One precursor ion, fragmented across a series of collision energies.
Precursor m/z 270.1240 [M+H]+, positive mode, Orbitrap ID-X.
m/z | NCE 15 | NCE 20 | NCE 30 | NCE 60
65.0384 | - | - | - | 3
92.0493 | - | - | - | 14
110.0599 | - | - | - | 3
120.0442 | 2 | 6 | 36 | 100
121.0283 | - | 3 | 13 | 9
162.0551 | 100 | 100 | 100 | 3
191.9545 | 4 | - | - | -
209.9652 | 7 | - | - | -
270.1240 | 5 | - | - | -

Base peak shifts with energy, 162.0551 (C9H8NO2+) first, then 120.0442 (C7H6NO+) at the top of the ramp.
Question: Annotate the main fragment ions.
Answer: 162.0551 C9H8NO2+, 120.0442 C7H6NO+, 92.0493 C6H6N+
Question: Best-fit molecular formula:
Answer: C15H15N3O2
Question: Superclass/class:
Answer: Benzenoids > Benzene and substituted derivatives > Anilides
Question: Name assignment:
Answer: Tacedinaline
Question: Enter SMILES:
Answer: CC(=O)Nc1ccc(C(=O)Nc2ccccc2N)cc1
